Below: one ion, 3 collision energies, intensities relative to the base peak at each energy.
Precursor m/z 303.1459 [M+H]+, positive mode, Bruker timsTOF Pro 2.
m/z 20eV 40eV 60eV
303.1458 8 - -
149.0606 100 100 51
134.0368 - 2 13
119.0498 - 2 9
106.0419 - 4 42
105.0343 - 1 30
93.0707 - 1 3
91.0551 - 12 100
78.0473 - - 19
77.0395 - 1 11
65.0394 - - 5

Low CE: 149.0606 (C9H9O2+) most intense. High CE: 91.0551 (C7H7+) most intense.
Can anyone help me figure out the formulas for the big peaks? 149.0606 C9H9O2+; 134.0368 C6H4N3O+; 106.0419 C5H4N3+; 105.0343 C7H5O+; 91.0551 C7H7+; 78.0473 C6H6+; 77.0395 C6H5+. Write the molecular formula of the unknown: C15H18N4O3. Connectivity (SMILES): COc1cc(C)ccc1C(=O)NC1CCOC1c1ncn[nH]1. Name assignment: 2-methoxy-4-methyl-N-[(2R,3S)-2-(1H-1,2,4-triazol-5-yl)oxolan-3-yl]benzamide.
